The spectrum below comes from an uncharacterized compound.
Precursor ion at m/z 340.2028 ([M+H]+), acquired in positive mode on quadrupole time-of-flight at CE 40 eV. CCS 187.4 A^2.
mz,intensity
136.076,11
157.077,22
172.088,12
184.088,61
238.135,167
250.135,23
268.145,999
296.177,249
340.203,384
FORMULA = C20H25N3O2
SMILES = CCOC1CC(O)C12CCN(c1ccnc(-c3ccccc3)n1)CC2
